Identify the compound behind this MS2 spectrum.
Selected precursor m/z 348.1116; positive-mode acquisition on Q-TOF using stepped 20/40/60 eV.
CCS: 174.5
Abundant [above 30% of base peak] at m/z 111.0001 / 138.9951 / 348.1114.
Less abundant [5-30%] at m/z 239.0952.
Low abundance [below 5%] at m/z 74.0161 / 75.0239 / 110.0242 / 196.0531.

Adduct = [M+H]+
Formula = C17H18ClN3O3
Smiles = O=C(Cc1ccon1)N1CCCN(C(=O)c2ccc(Cl)cc2)CC1
